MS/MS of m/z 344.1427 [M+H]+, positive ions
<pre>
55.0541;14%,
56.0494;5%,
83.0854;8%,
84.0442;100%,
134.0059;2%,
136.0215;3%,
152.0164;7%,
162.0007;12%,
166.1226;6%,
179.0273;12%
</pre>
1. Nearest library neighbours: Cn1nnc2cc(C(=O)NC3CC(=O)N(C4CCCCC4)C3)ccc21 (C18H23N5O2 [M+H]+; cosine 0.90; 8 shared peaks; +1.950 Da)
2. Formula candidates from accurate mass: C18H21N3O2S (-0.1 ppm), C18H18F5N (-1.5 ppm), C16H23FNO4P (+1.6 ppm), C12H24Cl2FN5O (+3.6 ppm); 30 CHNOPSFCl formulas within 5 ppm
3. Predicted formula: C18H21N3O2S
4. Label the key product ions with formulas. 179.0273 C8H7N2OS+; 162.0007 C8H4NOS+; 84.0442 C4H6NO+; 83.0854 C6H11+; 55.0541 C4H7+
5. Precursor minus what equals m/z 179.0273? C10H15NO
6. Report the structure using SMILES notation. O=C(NC1CC(=O)N(C2CCCCC2)C1)c1cnc2ccsc2c1
7. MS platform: Orbitrap ID-X
8. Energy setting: NCE 60%
